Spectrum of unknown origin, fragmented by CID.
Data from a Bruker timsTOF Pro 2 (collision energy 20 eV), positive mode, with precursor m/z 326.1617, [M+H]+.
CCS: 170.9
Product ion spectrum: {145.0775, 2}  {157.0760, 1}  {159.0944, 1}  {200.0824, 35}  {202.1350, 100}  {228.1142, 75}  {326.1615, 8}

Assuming [M+H]+, subtracting the adduct gives 326.1617 - 1.0073 = 325.1544 Da for the neutral.
Mass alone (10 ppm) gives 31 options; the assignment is C17H19N5O2, error +1.7 ppm, RDBE 11.
Given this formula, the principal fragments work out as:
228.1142 C13H14N3O+, loss of C4H6N2O
202.1350 C12H16N3+, loss of C5H4N2O2
200.0824 C11H10N3O+, loss of C6H10N2O
Structure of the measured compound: 4-(2-cyanophenyl)-N-[(1,2-oxazol-3-yl)methyl]-1,4-diazepane-1-carboxamide, C17H19N5O2, N#Cc1ccccc1N1CCCN(C(=O)NCc2ccon2)CC1.
